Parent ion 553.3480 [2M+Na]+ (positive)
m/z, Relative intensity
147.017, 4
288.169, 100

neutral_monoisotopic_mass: 265.1790
Assigned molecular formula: C14H23N3O2
Which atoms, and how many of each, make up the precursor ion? C28H46N6NaO4+
Which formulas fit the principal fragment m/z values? 288.169 C14H23N3NaO2+; 147.017 C5H4N2NaO2+
What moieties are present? urea, piperidine
Proposed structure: CC(C)CC1CCCCN1C(=O)NCc1ccon1
Instrument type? Bruker timsTOF Pro 2
Collision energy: 40 eV
CCS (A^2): 233.6
